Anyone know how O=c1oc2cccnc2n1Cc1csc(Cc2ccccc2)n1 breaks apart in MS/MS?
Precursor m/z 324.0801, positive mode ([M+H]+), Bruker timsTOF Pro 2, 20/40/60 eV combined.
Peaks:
[70.995,11]
[91.054,54] [C7H7+]
[188.053,100] [C11H10NS+]
[190.049,5]
[324.081,4] [C17H14N3O2S+]
Collision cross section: 168.9
